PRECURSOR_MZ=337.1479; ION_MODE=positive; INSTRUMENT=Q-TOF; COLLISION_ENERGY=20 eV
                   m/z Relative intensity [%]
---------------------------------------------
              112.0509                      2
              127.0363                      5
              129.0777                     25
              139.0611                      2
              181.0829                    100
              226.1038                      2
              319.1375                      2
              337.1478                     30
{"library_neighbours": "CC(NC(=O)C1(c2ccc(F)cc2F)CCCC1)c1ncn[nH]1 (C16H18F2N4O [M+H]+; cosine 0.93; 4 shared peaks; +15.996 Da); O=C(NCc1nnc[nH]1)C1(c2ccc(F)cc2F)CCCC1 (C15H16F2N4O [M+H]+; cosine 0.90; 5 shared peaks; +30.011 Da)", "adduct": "[M+H]+", "candidate_formulas": "C16H18F2N4O2 (+2.5 ppm), C22H16N4 (+9.3 ppm), C14H17F5N4 (+9.8 ppm); 55 CHNOPSFCl formulas within 10 ppm", "formula": "C16H18F2N4O2", "smiles": "O=C(NCCc1n[nH]c(=O)[nH]1)C1(c2ccc(F)cc2F)CCCC1"}
